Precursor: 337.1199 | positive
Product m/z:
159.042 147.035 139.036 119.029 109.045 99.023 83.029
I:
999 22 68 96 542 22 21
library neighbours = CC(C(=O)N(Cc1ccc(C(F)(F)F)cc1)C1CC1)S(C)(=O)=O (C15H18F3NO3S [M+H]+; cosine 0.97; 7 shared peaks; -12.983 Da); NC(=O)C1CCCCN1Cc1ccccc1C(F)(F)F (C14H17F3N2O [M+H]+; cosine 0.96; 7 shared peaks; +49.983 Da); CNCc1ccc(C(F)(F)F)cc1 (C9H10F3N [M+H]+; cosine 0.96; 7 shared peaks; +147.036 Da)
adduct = [M+H]+
neutral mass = 336.1119
formula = C14H19F3N2O2S
groups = primary amine; sulfonamide; benzene ring; piperidine; trifluoromethyl
smiles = CC1CC(N)CCN1S(=O)(=O)Cc1cccc(C(F)(F)F)c1
instrument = Bruker timsTOF Pro 2
collision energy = 60 eV
ccs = 173.1
